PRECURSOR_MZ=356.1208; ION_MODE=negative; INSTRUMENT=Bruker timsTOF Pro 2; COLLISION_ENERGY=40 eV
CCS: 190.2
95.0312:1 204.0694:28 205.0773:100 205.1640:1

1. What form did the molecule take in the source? [M-H]-
2. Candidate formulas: C22H16FN3O (+0.9 ppm), C12H25FN3O4PS (-1.9 ppm), C12H22F2N3O5P (+4.4 ppm), C13H24FNO7S (+6.5 ppm); 76 CHNOPSFCl formulas within 10 ppm
3. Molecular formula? C22H16FN3O
4. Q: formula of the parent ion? C22H15FN3O-
5. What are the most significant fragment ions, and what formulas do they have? 205.0773 C14H9N2-, 204.0694 C14H8N2-
6. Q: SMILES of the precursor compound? c12ccccc1nc(-c1ccncc1)cc2C(=O)NCc1ccccc1F
